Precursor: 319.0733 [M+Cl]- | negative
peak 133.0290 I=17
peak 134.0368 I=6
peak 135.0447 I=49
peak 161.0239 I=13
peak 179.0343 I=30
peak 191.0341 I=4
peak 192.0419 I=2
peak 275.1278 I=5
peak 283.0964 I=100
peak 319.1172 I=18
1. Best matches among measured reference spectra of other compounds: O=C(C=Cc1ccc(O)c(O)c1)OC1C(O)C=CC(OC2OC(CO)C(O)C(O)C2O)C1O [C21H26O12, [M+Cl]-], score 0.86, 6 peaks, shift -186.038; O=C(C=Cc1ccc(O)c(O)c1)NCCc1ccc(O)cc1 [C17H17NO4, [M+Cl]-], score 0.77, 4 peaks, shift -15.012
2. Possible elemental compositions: C11H17N4O3P (+0.3 ppm), C17H16O4 (-3.4 ppm), C10H21FN2O2S2 (+3.7 ppm); 18 CHNOPSFCl formulas within 5 ppm
3. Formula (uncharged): C17H16O4
4. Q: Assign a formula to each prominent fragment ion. 283.0964 C17H15O4-; 179.0343 C9H7O4-; 135.0447 C8H7O2-
5. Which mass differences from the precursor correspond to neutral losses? ClH (hydrogen chloride) to 283.0964
6. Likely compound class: Phenylpropanoids and polyketides > Cinnamic acids and derivatives > Hydroxycinnamic acids and derivatives
7. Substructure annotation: ester, phenol, benzene ring
8. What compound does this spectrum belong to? Caffeic acid phenethyl ester
9. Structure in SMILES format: O=C(C=Cc1ccc(O)c(O)c1)OCCc1ccccc1
10. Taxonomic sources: Populus violascens, Populus szechuanica and 1 more
11. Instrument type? Orbitrap ID-X
12. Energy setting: merged NCE 20/30/60
